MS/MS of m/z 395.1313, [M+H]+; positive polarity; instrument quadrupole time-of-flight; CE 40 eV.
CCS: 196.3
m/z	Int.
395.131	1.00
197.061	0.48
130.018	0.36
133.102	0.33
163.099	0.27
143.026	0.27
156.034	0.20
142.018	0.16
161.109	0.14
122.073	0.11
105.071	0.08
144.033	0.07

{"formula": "C18H23ClN4O2S", "smiles": "c1ncnc(N2CCN(S(=O)(=O)c3ccc(C(C)(C)C)cc3)CC2)c1Cl"}
